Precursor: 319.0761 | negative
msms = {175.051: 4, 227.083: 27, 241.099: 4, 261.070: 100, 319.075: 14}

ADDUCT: [M-H]-
FORMULA: C15H16N2O4S
PRECURSOR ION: C15H15N2O4S-
GROUPS: carboxylic acid, amide, benzene ring, thiazole
SMILES: CC(C)c1nc(C(=O)Nc2cccc(OCC(=O)O)c2)cs1
NAME: 2-{3-[2-(propan-2-yl)-1,3-thiazole-4-amido]phenoxy}acetic acid
INSTRUMENT: Bruker timsTOF Pro 2
COLLISION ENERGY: 20 eV
CCS: 188.1
